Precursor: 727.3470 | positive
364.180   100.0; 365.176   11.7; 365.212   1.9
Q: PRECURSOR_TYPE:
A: [2M+H]+
Q: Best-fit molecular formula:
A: C20H21N5O2
Q: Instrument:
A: Bruker timsTOF Pro 2
Q: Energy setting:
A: 20 eV
Q: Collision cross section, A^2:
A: 262.6
